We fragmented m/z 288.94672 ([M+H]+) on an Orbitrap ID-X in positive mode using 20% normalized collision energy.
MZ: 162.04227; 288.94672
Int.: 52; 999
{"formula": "C8H5IN2O2", "fragments": "162.04227 C8H6N2O2+", "smiles": "O=C(O)c1cnc2c(I)c[nH]c2c1"}
